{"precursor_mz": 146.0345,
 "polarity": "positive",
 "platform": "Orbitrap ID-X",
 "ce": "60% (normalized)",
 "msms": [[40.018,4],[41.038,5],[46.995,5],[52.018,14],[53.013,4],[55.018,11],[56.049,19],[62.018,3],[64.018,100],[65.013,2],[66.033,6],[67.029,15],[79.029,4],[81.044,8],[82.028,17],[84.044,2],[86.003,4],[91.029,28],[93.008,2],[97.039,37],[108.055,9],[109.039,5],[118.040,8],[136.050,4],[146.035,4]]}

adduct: [M+H-H2O]+
neutral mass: 163.0382
formula: C7H5N3O2
fragments: 118.040 C6H4N3+
smiles: O=C(O)c1cnn2cccnc12
